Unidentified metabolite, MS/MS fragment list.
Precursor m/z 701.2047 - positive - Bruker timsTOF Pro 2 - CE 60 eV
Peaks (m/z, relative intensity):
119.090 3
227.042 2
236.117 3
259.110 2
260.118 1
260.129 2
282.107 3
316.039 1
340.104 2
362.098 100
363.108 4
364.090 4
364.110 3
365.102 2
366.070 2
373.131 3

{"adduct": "[2M+Na]+", "precursor_ion": "C30H42N6NaO4S4+", "formula": "C15H21N3O2S2", "groups": "sulfone, thioether, benzene ring", "smiles": "CCc1ccc(-c2nnc(SCC(C)CS(C)(=O)=O)[nH]2)cc1"}
